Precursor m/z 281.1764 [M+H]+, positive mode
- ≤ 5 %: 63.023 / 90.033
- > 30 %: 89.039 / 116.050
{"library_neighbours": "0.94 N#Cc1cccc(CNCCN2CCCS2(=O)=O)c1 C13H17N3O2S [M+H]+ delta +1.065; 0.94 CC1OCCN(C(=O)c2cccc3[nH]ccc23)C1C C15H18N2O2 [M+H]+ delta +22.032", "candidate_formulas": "C17H20N4 (+1.2 ppm), C7H18F2N10 (+2.6 ppm), C13H28O4S (-6.1 ppm); 15 CHNOPSFCl formulas within 10 ppm", "formula": "C17H20N4", "fragments": "116.050 C8H6N+, 89.039 C7H5+", "rdbe": "10", "smiles": "N#Cc1ccccc1CN1CCCC1Cn1cc(C)cn1", "instrument": "Bruker timsTOF Pro 2", "collision_energy": "60 eV", "ccs": "163.7"}
